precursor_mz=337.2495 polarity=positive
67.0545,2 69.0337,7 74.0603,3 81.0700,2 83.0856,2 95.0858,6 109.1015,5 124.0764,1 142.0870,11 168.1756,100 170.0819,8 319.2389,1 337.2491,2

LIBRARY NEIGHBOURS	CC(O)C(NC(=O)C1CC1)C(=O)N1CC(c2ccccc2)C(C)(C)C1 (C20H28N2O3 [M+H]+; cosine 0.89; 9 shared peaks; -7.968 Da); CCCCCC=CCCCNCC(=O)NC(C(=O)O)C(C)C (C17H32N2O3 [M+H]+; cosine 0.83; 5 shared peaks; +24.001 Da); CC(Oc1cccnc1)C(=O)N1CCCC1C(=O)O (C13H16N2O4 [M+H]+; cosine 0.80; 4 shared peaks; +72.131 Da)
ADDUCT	[M+H]+
CANDIDATE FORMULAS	C18H37ClO3 (-2.7 ppm), C19H32N2O3 (+2.8 ppm), C17H29FN6 (-4.6 ppm), C14H33ClN6O (+5.3 ppm), C16H36N2O3S (-7.3 ppm); 15 CHNOPSFCl formulas within 10 ppm
FORMULA	C19H32N2O3
FRAGMENTS	170.0819 C8H12NO3+, 168.1756 C11H22N+, 142.0870 C7H12NO2+, 95.0858 C7H11+, 69.0337 C4H5O+
SMILES	CC(O)C(NC(=O)C1CC1)C(=O)N1CCCC2(CCCCCC2)C1
NAME	N-(1-{2-azaspiro[5.6]dodecan-2-yl}-3-hydroxy-1-oxobutan-2-yl)cyclopropanecarboxamide
INSTRUMENT	Bruker timsTOF Pro 2
COLLISION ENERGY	stepped 20/40/60 eV
CCS	183.7
